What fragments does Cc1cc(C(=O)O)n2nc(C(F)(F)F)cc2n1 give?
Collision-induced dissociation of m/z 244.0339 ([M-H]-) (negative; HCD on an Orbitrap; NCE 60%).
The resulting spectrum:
| m/z | rel. int. | ion |
|---|---|---|
| 65.0141 | 100 |  |
| 132.0253 | 59 |  |
| 174.0282 | 57 |  |
| 131.0487 | 52 | C7H5N3- |
| 200.0440 | 39 | C8H5F3N3- |
| 104.0378 | 27 |  |
| 112.0191 | 21 |  |
| 105.0456 | 17 |  |
| 152.0315 | 16 |  |
| 160.0127 | 12 |  |
| 68.9953 | 12 | CF3- |
| 64.0189 | 8 |  |
| 130.0409 | 6 | C7H4N3- |
| 112.0001 | 5 |  |
| 40.0189 | 5 |  |
| 173.0333 | 4 |  |
| 135.0174 | 4 |  |
| 159.0173 | 3 |  |
| 150.0284 | 3 |  |
| 102.0347 | 3 |  |
